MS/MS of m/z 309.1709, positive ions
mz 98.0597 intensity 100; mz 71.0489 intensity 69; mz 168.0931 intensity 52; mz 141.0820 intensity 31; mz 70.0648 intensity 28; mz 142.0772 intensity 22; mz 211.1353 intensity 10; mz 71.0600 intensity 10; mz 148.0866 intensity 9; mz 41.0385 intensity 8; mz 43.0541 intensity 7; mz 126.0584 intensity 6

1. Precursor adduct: [M+H]+
2. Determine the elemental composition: C15H21FN4O2
3. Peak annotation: 168.0931 C8H11FN3+, 98.0597 C5H8NO+, 71.0489 C4H7O+
4. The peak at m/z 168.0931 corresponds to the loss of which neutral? C7H11NO2
5. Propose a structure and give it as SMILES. C1CCOC1C(=O)N1CCN(c2ncnc(CC)c2F)CC1
6. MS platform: Orbitrap ID-X
7. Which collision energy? 60% (normalized)
